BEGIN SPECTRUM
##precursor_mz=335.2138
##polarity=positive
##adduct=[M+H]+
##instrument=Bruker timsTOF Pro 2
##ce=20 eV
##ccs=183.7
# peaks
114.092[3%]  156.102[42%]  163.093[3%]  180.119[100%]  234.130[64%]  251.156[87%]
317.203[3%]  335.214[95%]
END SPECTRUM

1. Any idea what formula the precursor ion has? C19H28FN2O2+
2. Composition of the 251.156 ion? C14H20FN2O+
3. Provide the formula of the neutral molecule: C19H27FN2O2
4. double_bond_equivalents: 7
5. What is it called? N-{3-[2-(3-fluorophenyl)-3-methylpyrrolidin-1-yl]-3-oxopropyl}-3-methylbutanamide
6. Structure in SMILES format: c1(C2C(C)CCN2C(=O)CCNC(=O)CC(C)C)cccc(F)c1
